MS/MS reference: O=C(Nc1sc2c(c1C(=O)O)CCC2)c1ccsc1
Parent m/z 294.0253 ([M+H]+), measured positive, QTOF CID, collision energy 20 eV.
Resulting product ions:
110.990 [1000] [C5H3OS+]  166.032 [516] [C8H8NOS+]  294.025 [335] [C13H12NO3S2+]
